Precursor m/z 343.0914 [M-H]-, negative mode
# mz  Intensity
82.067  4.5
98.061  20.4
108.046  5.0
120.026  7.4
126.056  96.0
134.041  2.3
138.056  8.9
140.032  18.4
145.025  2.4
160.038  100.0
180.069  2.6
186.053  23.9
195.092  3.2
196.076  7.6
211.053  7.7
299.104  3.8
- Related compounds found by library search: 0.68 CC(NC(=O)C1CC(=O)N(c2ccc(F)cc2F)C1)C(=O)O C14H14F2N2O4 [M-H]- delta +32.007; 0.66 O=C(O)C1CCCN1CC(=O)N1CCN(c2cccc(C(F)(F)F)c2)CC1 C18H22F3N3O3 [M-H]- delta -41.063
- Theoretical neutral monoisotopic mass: 344.0984
- Formulas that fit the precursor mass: C11H21ClN2O8 (+0.1 ppm), C15H15F3N2O4 (+0.8 ppm), C11H19F6O3P (+3.1 ppm); 95 CHNOPSFCl formulas within 10 ppm
- Predicted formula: C15H15F3N2O4
- Top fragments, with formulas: 186.053 C9H7F3N-, 160.038 C7H5F3N-, 126.056 C6H8NO2-
- SMILES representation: CC(C(=O)O)C(=O)NC1CCN(c2ccccc2C(F)(F)F)C1=O
- Instrument: Bruker timsTOF Pro 2
- CE: 40 eV
- Collision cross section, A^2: 179.8
